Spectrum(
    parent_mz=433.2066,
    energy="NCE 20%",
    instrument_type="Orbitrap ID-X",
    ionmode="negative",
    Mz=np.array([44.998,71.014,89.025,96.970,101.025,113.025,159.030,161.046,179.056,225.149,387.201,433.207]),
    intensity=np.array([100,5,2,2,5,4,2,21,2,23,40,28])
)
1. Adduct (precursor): [M+HCOO]-
2. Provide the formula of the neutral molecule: C19H32O8
3. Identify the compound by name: Dihydroroseoside
4. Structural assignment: CC(C=CC1(O)C(C)CC(=O)CC1(C)C)OC1OC(CO)C(O)C(O)C1O
